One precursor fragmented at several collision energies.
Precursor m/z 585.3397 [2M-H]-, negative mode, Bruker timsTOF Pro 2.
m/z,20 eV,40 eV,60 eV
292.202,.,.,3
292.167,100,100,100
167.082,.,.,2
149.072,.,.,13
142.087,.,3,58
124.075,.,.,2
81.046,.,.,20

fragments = 292.167 C15H22N3O3-, 149.072 C8H9N2O-, 142.087 C7H12NO2-, 81.046 C4H5N2-
formula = C15H23N3O3
smiles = Cc1nccn1CCCC(=O)NC1CCC(C(=O)O)CC1
